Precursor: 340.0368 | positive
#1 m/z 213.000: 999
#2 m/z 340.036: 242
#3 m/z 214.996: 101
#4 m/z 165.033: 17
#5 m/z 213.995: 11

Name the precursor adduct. [M+Na]+
Determine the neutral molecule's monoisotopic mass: 317.0468
Anyone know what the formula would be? C12H13F2N3OS2
Fragment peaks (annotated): 213.000 C5H8N3NaOS2+
Structure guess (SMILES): CN(C)c1nc(CS(=O)Cc2c(F)cccc2F)ns1
Substance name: 3-{[(2,6-difluorophenyl)methanesulfinyl]methyl}-N,N-dimethyl-1,2,4-thiadiazol-5-amine
Which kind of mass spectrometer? Bruker timsTOF Pro 2
CE: 20 eV
CCS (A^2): 172.9
